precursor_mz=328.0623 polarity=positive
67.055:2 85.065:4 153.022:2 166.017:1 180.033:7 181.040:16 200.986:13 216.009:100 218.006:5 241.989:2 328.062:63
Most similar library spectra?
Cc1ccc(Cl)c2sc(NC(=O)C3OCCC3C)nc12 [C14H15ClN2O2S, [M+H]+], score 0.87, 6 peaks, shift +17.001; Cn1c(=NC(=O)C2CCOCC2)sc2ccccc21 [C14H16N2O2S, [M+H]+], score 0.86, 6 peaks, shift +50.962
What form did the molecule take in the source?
[M+H]+
What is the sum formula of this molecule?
C14H15Cl2N3O2
What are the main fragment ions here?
216.009 C8H8Cl2N3+; 200.986 C10H2ClN2O+; 180.033 C8H7ClN3+
What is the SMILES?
Cn1c(NC(=O)C2CCOCC2)nc2cc(Cl)c(Cl)cc21
Instrument:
Bruker timsTOF Pro 2
Which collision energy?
stepped 20/40/60 eV
Collision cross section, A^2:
173.6
